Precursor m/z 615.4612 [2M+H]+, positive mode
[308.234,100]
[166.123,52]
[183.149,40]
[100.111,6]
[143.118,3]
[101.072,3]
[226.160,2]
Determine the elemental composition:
C17H29N3O2
Deduce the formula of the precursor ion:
C34H59N6O4+
Assign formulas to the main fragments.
308.234 C17H30N3O2+, 183.149 C10H19N2O+, 166.123 C10H16NO+, 143.118 C7H15N2O+, 100.111 C6H14N+
Predicted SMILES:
O=C(NC1CCCCC1)NC1CC(=O)N(C2CCCCC2)C1
Compound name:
1-cyclohexyl-3-(1-cyclohexyl-5-oxopyrrolidin-3-yl)urea
Instrument:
Bruker timsTOF Pro 2
CE:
40 eV
Collision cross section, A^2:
257.9
